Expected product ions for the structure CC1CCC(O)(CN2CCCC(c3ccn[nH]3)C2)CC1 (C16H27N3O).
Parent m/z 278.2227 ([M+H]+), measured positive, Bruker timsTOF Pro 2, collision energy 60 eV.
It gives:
> 30 %: 81.0448 | 5–30 %: 67.0545, 79.0543, 80.0496, 94.0647, 95.0608, 107.0609, 108.0815, 119.0609, 121.0764, 135.0925, 136.1125
